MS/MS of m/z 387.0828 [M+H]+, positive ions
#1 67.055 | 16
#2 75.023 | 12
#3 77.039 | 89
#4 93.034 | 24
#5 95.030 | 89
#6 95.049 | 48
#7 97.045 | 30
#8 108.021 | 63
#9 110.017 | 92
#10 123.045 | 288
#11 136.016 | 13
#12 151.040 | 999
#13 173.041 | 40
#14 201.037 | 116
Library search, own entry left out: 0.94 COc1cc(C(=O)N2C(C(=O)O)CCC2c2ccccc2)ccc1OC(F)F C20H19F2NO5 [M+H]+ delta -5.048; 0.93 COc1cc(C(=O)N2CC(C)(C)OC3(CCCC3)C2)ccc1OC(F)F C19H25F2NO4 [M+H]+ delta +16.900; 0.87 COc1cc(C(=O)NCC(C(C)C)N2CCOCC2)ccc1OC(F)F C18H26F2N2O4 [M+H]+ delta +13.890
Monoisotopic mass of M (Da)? 386.0748
Which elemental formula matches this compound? C16H16F2N2O5S
Can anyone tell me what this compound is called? ethyl 2-[4-(difluoromethoxy)-3-methoxybenzamido]-4-methyl-1,3-thiazole-5-carboxylate
Best-matching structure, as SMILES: CCOC(=O)c1sc(NC(=O)c2ccc(OC(F)F)c(OC)c2)nc1C
Instrument: Bruker timsTOF Pro 2
Which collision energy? 60 eV
Collision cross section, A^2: 193.0
